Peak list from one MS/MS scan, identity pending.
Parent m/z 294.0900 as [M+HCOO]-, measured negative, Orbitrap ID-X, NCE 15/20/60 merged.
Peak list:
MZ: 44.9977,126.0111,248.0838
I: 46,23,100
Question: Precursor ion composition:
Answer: C15H17ClNO3-
Question: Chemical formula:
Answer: C14H16ClNO
Question: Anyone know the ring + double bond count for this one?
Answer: 7
Question: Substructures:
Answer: amide, benzene ring, aryl chloride
Question: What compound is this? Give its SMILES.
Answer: c1(NC(=O)C2C3CCCCC32)cccc(Cl)c1
